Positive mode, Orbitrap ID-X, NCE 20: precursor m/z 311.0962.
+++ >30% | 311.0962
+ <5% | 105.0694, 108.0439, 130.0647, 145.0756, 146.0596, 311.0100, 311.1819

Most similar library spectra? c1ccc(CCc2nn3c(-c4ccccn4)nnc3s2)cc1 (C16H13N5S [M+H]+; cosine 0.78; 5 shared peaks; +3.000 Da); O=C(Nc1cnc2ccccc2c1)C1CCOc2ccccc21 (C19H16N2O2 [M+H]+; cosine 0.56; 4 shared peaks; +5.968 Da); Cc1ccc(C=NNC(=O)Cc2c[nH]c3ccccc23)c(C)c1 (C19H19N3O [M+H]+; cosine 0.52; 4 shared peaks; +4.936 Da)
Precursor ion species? [M+H]+
Determine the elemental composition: C16H14N4OS
Elucidated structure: Cc1occc1-c1nnc2sc(CCc3ccccc3)nn12
Name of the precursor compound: 3-(2-methyl-3-furyl)-6-(2-phenylethyl)[1,2,4]triazolo[3,4-b][1,3,4]thiadiazole
